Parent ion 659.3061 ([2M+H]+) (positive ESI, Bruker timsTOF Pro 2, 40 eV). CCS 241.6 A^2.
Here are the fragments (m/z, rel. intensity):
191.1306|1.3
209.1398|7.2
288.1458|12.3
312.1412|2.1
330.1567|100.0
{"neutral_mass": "329.1488", "formula": "C16H19N5O3", "smiles": "CC(=O)Nc1c[nH]nc1C1CCCN(C(=O)c2cccnc2O)C1"}
